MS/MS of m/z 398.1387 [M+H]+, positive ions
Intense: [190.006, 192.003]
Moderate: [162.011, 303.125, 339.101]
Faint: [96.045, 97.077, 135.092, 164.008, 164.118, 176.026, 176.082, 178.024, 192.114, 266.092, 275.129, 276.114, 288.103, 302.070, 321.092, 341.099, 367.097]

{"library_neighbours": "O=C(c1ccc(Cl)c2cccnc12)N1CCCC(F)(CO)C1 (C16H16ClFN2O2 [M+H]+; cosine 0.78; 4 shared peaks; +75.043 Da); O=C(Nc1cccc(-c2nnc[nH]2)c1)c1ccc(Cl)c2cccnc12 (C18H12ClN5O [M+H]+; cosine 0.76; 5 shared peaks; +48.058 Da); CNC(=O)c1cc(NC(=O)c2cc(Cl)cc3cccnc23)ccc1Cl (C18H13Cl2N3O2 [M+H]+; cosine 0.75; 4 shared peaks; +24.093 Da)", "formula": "C20H20ClN5O2", "fragments": "339.101 C18H16ClN4O+; 303.125 C18H15N4O+; 302.070 C15H13ClN3O2+; 190.006 C10H5ClNO+; 162.011 C9H5ClN+; 97.077 C5H9N2+", "smiles": "Cc1c(C2C(NC(=O)c3c(Cl)ccc4ccncc34)CC(=O)N2C)cnn1C", "instrument": "Bruker timsTOF Pro 2", "collision_energy": "40 eV", "ccs": "191.0"}
